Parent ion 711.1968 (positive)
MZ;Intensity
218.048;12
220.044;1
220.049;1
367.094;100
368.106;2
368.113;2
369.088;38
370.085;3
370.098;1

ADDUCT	[2M+Na]+
FORMULA	C17H17ClN4O2
FRAGMENTS	218.048 C11H9ClN3+
SMILES	Cc1noc(C)c1CN(C)C(=O)c1ccn(-c2ccccc2Cl)n1
INSTRUMENT	Bruker timsTOF Pro 2
COLLISION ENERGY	60 eV
CCS	251.2
